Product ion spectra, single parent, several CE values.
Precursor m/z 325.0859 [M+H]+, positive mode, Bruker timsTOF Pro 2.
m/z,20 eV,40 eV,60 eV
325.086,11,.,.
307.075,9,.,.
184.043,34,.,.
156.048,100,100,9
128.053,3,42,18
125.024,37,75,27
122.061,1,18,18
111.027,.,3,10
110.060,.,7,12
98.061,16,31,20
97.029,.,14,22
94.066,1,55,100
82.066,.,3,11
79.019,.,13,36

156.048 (C7H10NOS+) is most intense at low collision energy but is overtaken by 94.066 (C6H8N+) at high collision energy.
1. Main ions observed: 184.043 C8H10NO2S+; 156.048 C7H10NOS+; 128.053 C6H10NS+; 125.024 C6H5O3+; 122.061 C7H8NO+; 111.027 C6H7S+; 110.060 C6H8NO+; 98.061 C5H8NO+
2. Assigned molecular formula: C14H16N2O5S
3. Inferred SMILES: CC12CCC(=O)N1C(C(=O)NCc1ccc(C(=O)O)o1)CS2
